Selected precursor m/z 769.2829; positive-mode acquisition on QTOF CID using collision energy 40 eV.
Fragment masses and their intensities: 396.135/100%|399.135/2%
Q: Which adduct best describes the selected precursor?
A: [2M+Na]+
Q: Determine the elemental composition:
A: C19H23N3O3S
